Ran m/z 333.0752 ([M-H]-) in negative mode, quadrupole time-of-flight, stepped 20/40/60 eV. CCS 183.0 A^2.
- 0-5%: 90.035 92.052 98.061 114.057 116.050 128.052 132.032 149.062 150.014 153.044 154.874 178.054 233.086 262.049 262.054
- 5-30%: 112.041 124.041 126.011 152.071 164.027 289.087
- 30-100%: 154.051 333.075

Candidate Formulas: C13H11FN6O4 (-0.3 ppm), C9H15F4N4O3P (+2.1 ppm), C15H15ClN4O3 (-2.4 ppm), C15H20ClFO3S (+5.7 ppm), C11H18F4N2OS2 (+8.4 ppm); 99 CHNOPSFCl formulas within 10 ppm
Formula: C15H15ClN4O3
Fragments: 289.087 C14H14ClN4O-; 124.041 C6H6NO2-; 112.041 C5H6NO2-
Smiles: c1ccc(Cl)c(-n2nnc(C(=O)N3CCCC3C(=O)O)c2C)c1
